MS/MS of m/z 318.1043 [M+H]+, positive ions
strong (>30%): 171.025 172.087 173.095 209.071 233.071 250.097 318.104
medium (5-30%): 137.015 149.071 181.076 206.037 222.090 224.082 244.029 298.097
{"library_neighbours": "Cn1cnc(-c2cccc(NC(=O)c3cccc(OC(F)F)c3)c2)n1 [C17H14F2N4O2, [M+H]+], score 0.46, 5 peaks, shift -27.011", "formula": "C16H13F2N3O2", "fragments": "250.097 C15H12N3O+; 233.071 C15H9N2O+; 171.025 C8H5F2O2+", "smiles": "Cc1[nH]nc2cc(NC(=O)c3cccc(OC(F)F)c3)ccc12", "instrument": "Orbitrap ID-X", "collision_energy": "30% (normalized)"}
